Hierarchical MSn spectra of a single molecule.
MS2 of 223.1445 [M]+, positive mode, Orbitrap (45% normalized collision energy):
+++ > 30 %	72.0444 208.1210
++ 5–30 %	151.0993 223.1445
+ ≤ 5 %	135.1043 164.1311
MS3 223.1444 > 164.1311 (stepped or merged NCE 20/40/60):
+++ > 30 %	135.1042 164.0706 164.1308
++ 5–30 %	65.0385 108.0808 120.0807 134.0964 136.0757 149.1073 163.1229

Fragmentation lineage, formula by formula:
C12H19N2O2+ -(C2H3O2)-> C10H16N2+
1. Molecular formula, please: C12H19N2O2+
2. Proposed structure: CN(C)C(=O)Oc1cccc([N+](C)(C)C)c1
3. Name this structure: Neostigmine
